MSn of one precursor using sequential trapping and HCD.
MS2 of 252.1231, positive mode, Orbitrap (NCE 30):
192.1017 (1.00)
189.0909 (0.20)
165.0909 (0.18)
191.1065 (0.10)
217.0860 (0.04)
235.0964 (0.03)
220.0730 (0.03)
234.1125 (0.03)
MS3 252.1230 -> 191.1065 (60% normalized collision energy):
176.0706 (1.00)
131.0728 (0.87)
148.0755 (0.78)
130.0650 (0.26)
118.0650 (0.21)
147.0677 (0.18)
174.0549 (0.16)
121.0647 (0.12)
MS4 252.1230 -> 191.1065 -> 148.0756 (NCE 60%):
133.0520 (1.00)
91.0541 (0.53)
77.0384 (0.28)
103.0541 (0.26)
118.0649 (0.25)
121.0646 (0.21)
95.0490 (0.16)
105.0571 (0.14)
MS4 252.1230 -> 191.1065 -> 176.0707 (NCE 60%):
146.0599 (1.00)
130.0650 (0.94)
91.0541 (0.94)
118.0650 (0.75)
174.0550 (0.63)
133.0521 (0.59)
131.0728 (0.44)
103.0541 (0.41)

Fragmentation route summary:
C13H18NO4+ -(CH3NO2)-> C12H15O2+
Adduct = [M+H]+
Formula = C13H17NO4
Class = Organoheterocyclic compounds > Tetrahydroisoquinolines
Smiles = COc1cc2c(cc1OC)C(CC(=O)O)NCC2
